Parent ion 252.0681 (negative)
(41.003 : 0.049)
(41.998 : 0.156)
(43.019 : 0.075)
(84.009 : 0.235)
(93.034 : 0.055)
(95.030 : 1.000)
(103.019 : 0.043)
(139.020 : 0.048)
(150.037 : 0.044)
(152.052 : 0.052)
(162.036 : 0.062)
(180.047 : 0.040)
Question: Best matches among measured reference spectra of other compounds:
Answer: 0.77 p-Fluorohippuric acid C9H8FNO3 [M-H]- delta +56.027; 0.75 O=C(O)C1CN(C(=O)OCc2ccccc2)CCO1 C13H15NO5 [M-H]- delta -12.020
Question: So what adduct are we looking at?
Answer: [M-H]-
Question: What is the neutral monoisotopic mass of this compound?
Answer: 253.0750
Question: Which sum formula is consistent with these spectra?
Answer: C12H12FNO4
Question: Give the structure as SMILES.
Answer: O=C(O)C1CC(O)CN1C(=O)c1ccc(F)cc1
Question: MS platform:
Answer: Orbitrap ID-X
Question: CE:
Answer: NCE 60
